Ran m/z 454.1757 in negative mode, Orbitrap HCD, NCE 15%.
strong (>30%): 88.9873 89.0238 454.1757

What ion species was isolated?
[M+Cl]-
Top-ranked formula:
C21H29N3O6
Functional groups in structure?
ester, lactam, methoxy, urea, benzene ring, piperidine
Deduced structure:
CCOC(=O)C1CCN(C(=O)NC2CC(=O)N(c3ccc(OC)c(OC)c3)C2)CC1
